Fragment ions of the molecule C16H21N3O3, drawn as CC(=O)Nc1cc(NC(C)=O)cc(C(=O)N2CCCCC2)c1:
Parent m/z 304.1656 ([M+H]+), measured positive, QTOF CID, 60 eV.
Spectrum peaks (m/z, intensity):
intense:
80.050 [C5H6N+],107.061,149.071 [C8H9N2O+]
moderate:
108.045,132.044 [C8H6NO+],148.063 [C8H8N2O+],150.055,191.082 [C10H11N2O2+]
faint:
66.034 [C4H4N+],94.066 [C6H8N+],109.028,121.076 [C7H9N2+],122.060,135.056,177.067 [C9H9N2O2+]
Ion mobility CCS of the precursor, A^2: 176.1
